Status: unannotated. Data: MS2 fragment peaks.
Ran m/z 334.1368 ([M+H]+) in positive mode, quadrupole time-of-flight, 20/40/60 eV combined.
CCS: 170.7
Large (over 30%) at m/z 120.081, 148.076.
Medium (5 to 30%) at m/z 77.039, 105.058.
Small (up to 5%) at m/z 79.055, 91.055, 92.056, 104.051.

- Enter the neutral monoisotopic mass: 333.1289
- Precursor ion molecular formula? C17H18F2N3O2+
- MS2 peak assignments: 79.055 C6H7+, 77.039 C6H5+
- Note: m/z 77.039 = C6H5+
- Loss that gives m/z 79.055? C11H11F2N3O2
- Which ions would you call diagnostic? 77.039 = phenyl
- Suggest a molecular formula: C17H17F2N3O2
- Rings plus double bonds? 10
- Can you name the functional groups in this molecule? amide; aniline nitrogen; benzene ring; aryl fluoride
- Can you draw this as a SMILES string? CC(=O)Nc1cc(F)c(F)cc1NC(=O)c1cccc(N(C)C)c1
